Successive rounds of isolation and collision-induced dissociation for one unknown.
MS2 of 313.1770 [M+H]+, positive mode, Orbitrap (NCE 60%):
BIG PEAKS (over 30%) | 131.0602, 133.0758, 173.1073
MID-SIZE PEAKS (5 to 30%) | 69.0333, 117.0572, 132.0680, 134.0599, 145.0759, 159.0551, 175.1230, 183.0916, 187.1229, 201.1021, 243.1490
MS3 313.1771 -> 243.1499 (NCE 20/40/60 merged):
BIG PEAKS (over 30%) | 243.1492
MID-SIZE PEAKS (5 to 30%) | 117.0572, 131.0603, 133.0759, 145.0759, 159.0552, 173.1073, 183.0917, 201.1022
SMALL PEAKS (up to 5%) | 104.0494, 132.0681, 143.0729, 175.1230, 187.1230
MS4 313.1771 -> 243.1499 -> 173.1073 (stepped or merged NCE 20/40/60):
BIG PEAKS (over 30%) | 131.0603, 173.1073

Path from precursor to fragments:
C16H21N6O+ -(CH2N4)-> C15H19N2O+ -(C4H6O)-> C11H13N2+
Elemental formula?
C16H20N6O
Elucidated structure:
n1nncn1CCCC(=O)Nc1cccc2c1ccn2C(C)C
